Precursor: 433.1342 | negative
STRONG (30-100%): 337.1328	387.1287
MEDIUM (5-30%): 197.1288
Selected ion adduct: [M+HCOO]-. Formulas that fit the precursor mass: C18H23ClF2N2O3 (-1.4 ppm), C12H21FN10S2 (-4.2 ppm), C14H16F4N8O (-6.0 ppm); 125 CHNOPSFCl formulas within 10 ppm. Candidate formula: C18H23ClF2N2O3. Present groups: amide, tertiary amine, benzene ring, morpholine, aryl chloride. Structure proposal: O=C(NCc1cc(Cl)ccc1OC(F)F)C1COCCN1C1CCCC1. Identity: N-{[5-chloro-2-(difluoromethoxy)phenyl]methyl}-4-cyclopentylmorpholine-3-carboxamide. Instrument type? Bruker timsTOF Pro 2. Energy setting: 20/40/60 eV combined. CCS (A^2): 193.2.
